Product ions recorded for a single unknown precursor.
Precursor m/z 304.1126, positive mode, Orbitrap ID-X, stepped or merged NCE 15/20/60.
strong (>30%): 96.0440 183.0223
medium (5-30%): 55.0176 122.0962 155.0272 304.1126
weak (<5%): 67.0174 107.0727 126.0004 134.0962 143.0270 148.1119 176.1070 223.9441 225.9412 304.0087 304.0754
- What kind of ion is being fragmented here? [M+H]+
- Anyone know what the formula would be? C15H17N3O2S
- In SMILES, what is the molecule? c1nccnc1OC1CCC(NC(=O)c2cccs2)CC1
